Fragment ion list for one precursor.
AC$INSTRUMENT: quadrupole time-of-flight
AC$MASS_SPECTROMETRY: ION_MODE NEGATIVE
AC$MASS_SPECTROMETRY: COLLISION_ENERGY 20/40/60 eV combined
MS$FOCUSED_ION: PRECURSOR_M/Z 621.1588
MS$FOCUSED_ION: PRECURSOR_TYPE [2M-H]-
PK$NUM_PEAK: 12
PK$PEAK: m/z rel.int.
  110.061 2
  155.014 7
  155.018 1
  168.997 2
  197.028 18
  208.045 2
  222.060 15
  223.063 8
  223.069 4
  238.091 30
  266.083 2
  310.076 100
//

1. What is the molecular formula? C14H17NO5S
2. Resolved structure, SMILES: CC(C(=O)O)N(C(=O)c1ccc(S(C)(=O)=O)cc1)C1CC1
